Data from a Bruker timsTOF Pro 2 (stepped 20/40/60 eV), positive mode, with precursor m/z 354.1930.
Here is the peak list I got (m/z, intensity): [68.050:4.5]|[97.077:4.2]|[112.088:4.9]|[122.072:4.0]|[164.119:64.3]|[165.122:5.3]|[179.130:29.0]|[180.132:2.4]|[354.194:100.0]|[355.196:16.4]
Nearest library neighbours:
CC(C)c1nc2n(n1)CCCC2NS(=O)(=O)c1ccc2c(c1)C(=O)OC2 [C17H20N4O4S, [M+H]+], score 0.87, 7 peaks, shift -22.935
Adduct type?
[M+H]+
Possible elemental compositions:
C19H23N5O2 (+1.6 ppm), C16H27ClF3N3 (+3.3 ppm), C13H25F2N5O4 (-4.9 ppm), C12H28FN7S2 (+7.2 ppm), C16H33ClNO3P (-8.3 ppm); 35 CHNOPSFCl formulas within 10 ppm
Give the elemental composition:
C19H23N5O2
Annotated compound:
2-[4-(cyanomethyl)phenoxy]-N-[2-(propan-2-yl)-5H,6H,7H,8H-[1,2,4]triazolo[1,5-a]pyridin-8-yl]acetamide
Predicted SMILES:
CC(C)c1nc2n(n1)CCCC2NC(=O)COc1ccc(CC#N)cc1
